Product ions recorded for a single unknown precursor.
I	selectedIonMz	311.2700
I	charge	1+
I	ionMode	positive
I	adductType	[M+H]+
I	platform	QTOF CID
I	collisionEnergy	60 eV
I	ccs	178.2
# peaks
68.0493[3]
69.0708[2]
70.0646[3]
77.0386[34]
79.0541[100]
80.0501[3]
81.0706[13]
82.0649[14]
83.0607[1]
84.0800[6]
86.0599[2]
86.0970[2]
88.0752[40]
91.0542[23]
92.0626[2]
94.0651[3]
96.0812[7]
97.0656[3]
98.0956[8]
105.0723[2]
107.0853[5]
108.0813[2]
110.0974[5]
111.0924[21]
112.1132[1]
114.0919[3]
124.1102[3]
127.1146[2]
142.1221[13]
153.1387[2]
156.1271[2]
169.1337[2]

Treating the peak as [M+H]+ leaves a neutral of 311.2700 - 1.0073 = 310.2627 Da.
The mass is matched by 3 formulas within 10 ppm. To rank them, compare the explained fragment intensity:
C18H34N2O2 +2.2 ppm, 81%
C11H31FN8O +7.2 ppm, 14%
C13H32F2N6 -9.4 ppm, 13%
C18H34N2O2 (+2.2 ppm, RDBE 3) gives the best fit to the product ions.
Assign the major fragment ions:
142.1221 C8H16NO+, loss of C10H19NO
111.0924 C6H11N2+, loss of C12H24O2
98.0956 C6H12N+, loss of C12H23NO2
91.0542 C7H7+, loss of C11H28N2O2
88.0752 C4H10NO+, loss of C14H25NO
82.0649 C5H8N+, loss of C13H27NO2
81.0706 C6H9+, loss of C12H26N2O2
79.0541 C6H7+, loss of C12H28N2O2
77.0386 C6H5+, loss of C12H30N2O2
Cleaved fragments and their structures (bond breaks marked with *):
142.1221 *C1CCN(CCOC)CC1
111.0924 *CN1CCC(N*)CC1
98.0956 *CN1CCC(*)CC1
82.0649 *C1CCN(*)CC1
Best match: C1(NC2CC(OCC)C23CCCC3)CCN(CCOC)CC1 [C18H34N2O2]
